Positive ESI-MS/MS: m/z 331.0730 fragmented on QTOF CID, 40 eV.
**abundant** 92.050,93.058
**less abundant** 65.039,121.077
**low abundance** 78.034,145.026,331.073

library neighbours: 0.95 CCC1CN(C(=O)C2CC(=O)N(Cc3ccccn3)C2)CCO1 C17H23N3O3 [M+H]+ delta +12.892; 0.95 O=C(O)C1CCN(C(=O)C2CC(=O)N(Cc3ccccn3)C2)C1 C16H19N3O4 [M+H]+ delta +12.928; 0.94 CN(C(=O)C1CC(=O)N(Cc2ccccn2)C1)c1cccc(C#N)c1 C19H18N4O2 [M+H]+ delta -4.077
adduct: [M+H]+
neutral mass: 330.0650
formula: C14H13F3N2O2S
fragments: 93.058 C6H7N+, 92.050 C6H6N+
smiles: CN(Cc1ccccn1)S(=O)(=O)c1ccc(C(F)(F)F)cc1
